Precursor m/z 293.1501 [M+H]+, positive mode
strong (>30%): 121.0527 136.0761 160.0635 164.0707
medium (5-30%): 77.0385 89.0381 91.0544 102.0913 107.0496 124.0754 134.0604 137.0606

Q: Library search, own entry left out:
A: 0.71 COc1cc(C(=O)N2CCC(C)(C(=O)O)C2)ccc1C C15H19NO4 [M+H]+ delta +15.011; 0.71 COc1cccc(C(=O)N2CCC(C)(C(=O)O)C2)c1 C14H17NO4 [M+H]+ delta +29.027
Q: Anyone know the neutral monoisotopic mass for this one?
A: 292.1423
Q: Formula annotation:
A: C15H20N2O4
Q: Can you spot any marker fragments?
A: 107.0496 = hydroxybenzyl, 91.0544 = benzyl/tropylium, 77.0385 = phenyl
Q: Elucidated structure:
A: COc1cc(CO)ccc1OCc1noc(C(C)(C)C)n1
Q: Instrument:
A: Bruker timsTOF Pro 2
Q: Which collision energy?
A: 40 eV
Q: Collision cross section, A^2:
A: 172.7
